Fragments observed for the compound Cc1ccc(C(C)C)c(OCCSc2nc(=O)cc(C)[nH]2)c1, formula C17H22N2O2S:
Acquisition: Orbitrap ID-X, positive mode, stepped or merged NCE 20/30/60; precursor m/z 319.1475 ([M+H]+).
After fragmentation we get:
42.0336	4
67.0174	2
84.0440	10
86.0055	5
103.0321	4
105.0695	3
109.0392	3
110.0597	11
121.0645	3
126.0005	5
128.0162	3
142.0319	13
169.0429	100
319.1469	17
